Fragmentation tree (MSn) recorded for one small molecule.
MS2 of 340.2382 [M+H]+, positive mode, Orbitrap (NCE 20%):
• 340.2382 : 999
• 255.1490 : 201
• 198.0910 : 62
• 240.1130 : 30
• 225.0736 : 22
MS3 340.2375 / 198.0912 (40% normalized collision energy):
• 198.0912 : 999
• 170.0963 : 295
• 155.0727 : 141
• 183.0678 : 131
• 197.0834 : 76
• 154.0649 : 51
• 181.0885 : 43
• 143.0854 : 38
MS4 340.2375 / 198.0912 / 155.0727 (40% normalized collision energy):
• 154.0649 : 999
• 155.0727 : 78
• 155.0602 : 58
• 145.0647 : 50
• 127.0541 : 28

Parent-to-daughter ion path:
C21H30N3O+, minus C8H18N2 gives C13H12NO+, minus C2H3O gives C11H9N+
Question: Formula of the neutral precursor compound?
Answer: C21H29N3O
Question: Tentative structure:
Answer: Cc1ccc(-n2cccc2CC(=O)NCCCN2CCCCC2)cc1
Question: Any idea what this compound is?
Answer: 2-[1-(4-METHYLPHENYL)-1H-PYRROL-2-YL]-N-[3-(PIPERIDIN-1-YL)PROPYL]ACETAMIDE
